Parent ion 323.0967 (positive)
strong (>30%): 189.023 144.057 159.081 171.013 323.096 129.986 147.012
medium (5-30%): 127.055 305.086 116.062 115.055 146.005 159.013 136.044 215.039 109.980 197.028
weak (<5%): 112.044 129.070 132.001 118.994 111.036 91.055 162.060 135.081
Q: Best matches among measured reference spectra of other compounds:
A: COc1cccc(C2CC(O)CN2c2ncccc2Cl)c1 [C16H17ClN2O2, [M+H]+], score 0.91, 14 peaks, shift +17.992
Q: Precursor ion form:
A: [M+H]+
Q: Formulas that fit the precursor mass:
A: C16H16ClFN2O2 (+3.1 ppm), C16H18O5S (+6.0 ppm), C11H19ClN4O3S (+8.6 ppm); 72 CHNOPSFCl formulas within 10 ppm
Q: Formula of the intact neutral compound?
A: C16H16ClFN2O2
Q: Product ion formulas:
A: 189.023 C7H7ClFN2O+; 171.013 C7H5ClFN2+; 147.012 C5H5ClFN2+; 129.986 C5H2ClFN+; 127.055 C10H7+
Q: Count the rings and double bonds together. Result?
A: 9
Q: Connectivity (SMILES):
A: COc1cccc(C2CC(O)CN2c2ncc(Cl)cc2F)c1
Q: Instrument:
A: Bruker timsTOF Pro 2
Q: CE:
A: stepped 20/40/60 eV
